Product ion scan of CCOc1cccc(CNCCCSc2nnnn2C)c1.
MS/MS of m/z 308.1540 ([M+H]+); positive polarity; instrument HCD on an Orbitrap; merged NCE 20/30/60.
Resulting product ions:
- over 30%: 107.049 [C7H7O+] / 135.080 [C9H11O+]
- 5 to 30%: 58.065 [C3H8N+] / 79.054 [C6H7+] / 91.054 [C7H7+] / 157.054 [C5H9N4S+] / 224.111 [C12H18NOS+] / 308.154 [C14H22N5OS+]
- up to 5%: 88.021 [C3H6NS+] / 95.049 [C6H7O+] / 105.070 [C8H9+] / 192.138 [C12H18NO+]
